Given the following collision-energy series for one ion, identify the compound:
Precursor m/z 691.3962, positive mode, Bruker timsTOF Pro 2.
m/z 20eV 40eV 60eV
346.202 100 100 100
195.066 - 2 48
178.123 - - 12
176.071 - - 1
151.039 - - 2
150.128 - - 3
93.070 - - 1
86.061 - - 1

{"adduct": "[2M+H]+", "fragments": "346.202 C20H28NO4+, 195.066 C10H11O4+, 178.123 C11H16NO+", "formula": "C20H27NO4", "smiles": "COc1ccc(C(=O)N2CCCC3(CC=CCC3)C2)cc1OCCO", "name": "2-(5-{2-azaspiro[5.5]undec-8-ene-2-carbonyl}-2-methoxyphenoxy)ethan-1-ol"}
